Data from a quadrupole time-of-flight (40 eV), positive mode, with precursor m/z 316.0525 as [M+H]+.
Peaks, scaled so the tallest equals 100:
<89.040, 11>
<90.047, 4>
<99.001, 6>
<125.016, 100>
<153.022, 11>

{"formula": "C12H14ClN3O3S", "groups": "aniline nitrogen, sulfonamide, benzene ring, aryl chloride", "smiles": "CC(C)c1nnc(NS(=O)(=O)c2cc(C)ccc2Cl)o1"}
